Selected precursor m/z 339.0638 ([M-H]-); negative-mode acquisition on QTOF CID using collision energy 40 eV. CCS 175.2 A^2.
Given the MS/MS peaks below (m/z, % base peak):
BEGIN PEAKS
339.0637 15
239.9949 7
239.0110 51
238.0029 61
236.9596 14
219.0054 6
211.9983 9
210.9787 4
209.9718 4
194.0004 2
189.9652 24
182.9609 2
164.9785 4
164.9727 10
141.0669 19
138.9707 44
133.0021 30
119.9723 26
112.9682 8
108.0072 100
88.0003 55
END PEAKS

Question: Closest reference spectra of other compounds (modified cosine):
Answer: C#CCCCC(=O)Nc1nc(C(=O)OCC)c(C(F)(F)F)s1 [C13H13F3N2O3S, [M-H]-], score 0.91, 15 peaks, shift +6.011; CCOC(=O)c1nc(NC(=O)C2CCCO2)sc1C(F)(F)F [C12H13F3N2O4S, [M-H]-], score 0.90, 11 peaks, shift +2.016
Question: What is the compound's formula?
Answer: C12H15F3N2O4S
Question: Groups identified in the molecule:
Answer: ester, amide, thiazole, trifluoromethyl
Question: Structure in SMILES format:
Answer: CCOC(=O)c1nc(NC(=O)COC(C)C)sc1C(F)(F)F
